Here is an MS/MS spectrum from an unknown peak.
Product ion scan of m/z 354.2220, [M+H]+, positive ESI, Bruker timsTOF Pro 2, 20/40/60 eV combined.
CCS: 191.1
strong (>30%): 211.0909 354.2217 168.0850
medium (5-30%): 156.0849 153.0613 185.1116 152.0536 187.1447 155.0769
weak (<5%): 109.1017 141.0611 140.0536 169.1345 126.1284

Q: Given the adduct [M+H]+, what is the neutral mass? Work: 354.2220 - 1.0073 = 353.2147 Da.
Formula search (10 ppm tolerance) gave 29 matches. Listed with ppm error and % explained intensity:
C18H31N3O2S +2.9 ppm, 100%
C10H27N9O5 +3.4 ppm, 97%
C13H32ClN7S +5.3 ppm, 63%
Record: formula C18H31N3O2S; mass accuracy +2.9 ppm; RDBE 5; chosen by fragment support.
Proposed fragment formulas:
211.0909 C10H15N2OS+, loss of C8H17NO
187.1447 C9H19N2O2+, loss of C9H13NS
185.1116 C9H17N2S+, loss of C9H15NO2
168.0850 C9H14NS+, loss of C9H18N2O2
156.0849 C8H14NS+, loss of C10H18N2O2
153.0613 C8H11NS+, loss of C10H21N2O2
152.0536 C8H10NS+, loss of C10H22N2O2
Cleaved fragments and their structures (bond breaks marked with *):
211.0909 *C(=O)NCCc1nc(C(C)(C)C)cs1
187.1447 *NC(=O)NC1CC(C)(C)OC1(C)C
185.1116 *NCCc1nc(C(C)(C)C)cs1
168.0850 *CCc1nc(C(C)(C)C)cs1
Hence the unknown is C1(C)(C)OC(C)(C)CC1NC(=O)NCCc1nc(C(C)(C)C)cs1, corresponding to C18H31N3O2S.
